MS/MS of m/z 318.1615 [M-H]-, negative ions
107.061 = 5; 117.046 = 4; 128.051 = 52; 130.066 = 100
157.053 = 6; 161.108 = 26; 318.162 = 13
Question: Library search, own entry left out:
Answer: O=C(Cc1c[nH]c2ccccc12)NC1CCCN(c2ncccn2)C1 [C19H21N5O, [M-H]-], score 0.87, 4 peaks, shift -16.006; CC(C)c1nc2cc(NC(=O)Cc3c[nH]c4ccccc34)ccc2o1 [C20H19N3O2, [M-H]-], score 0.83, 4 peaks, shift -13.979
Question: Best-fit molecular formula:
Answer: C20H21N3O
Question: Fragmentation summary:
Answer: 161.108 C10H13N2-, 130.066 C9H8N-, 128.051 C9H6N-
Question: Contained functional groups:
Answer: amide; aniline nitrogen; benzene ring; indole; pyrrolidine
Question: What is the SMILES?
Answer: c1ccc2c(CC(=O)Nc3ccccc3N3CCCC3)c[nH]c2c1
Question: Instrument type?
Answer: Bruker timsTOF Pro 2
Question: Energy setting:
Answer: 40 eV
Question: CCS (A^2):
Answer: 173.3
